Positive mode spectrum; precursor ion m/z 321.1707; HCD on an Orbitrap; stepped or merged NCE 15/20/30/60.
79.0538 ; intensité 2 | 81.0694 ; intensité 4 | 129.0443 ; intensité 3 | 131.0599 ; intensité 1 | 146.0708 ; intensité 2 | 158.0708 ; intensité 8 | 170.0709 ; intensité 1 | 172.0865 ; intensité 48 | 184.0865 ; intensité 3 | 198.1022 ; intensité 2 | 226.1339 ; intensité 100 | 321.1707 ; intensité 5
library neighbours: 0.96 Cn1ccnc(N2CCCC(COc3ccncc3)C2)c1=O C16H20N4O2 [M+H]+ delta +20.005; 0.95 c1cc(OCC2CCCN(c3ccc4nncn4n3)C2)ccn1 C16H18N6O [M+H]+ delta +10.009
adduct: [M+H]+
formula: C19H20N4O
groups: benzene ring; pyridine; piperidine; pyrimidine
smiles: c1ccc2c(N3CCCC(COc4ccncc4)C3)ncnc2c1
